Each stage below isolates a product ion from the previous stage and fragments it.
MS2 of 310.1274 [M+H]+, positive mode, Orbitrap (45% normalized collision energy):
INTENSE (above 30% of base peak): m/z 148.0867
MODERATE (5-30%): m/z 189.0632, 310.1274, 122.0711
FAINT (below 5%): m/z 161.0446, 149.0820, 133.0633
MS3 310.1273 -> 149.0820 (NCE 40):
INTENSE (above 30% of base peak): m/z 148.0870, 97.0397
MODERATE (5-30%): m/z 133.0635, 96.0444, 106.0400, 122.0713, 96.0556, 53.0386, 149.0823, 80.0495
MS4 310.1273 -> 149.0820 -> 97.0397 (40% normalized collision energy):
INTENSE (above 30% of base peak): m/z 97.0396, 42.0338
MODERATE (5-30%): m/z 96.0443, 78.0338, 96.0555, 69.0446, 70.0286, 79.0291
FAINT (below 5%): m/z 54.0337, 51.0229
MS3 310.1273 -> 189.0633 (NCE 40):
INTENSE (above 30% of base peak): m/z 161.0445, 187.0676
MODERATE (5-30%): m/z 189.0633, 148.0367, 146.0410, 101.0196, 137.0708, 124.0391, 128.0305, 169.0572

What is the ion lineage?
C14H15F3N5+ -(C7H6F3N)-> C7H9N4+
C14H15F3N5+ -(C6H7N3)-> C8H8F3N2+
FORMULA	C14H14F3N5
SMILES	c1cnc(C(F)(F)F)cc1N1CCN(c2ncccn2)CC1
